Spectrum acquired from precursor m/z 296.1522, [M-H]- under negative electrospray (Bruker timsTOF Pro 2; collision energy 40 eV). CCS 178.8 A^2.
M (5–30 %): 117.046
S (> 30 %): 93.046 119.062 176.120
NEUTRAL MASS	297.1590
PRECURSOR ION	C16H18N5O-
FRAGMENTS	176.120 C10H14N3-; 119.062 C7H7N2-; 117.046 C7H5N2-; 93.046 C5H5N2-
FORMULA	C16H19N5O
RDBE	10
GROUPS	aniline nitrogen; urea; pyridine; piperidine
SMILES	C1CN(C(=O)Nc2ccncc2)CCC1Nc1cccnc1
